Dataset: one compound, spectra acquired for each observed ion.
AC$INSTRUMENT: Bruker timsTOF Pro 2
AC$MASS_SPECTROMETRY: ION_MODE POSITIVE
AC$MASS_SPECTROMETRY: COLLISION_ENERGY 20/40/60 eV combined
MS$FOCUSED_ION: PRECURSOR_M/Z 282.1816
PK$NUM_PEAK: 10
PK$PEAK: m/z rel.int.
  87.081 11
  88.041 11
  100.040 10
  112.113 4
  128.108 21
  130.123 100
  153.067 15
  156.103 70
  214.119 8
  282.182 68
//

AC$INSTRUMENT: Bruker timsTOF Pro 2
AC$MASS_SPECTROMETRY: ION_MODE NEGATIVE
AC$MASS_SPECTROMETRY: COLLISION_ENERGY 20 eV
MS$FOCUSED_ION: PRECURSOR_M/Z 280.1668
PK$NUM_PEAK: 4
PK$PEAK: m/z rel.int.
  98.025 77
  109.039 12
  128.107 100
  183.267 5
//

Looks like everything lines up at 281.1743 from 282.1816 as [M+H]+, 281.1741 from 280.1668 as [M-H]- neutral.
1. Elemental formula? C14H23N3O3
2. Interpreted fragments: from the [M+H]+ precursor, 156.103 C8H14NO2+, 153.067 C7H9N2O2+, 130.123 C7H16NO+, 128.108 C7H14NO+, 88.041 C3H6NO2+
3. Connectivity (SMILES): CCc1noc(C)c1NC(=O)N1CCOC(C)(CC)C1
